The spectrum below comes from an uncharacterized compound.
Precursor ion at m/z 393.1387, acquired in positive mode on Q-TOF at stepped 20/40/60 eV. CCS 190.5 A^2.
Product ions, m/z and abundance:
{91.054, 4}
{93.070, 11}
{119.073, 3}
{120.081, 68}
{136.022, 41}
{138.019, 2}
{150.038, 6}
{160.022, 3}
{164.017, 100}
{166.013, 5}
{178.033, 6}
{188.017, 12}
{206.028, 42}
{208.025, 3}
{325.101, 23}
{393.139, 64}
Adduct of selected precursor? [M+H]+
What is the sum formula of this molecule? C21H20N4O2S
Which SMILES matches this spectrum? O=C(CC1Sc2ccccc2NC1=O)NCc1ccc(Cn2ccnc2)cc1
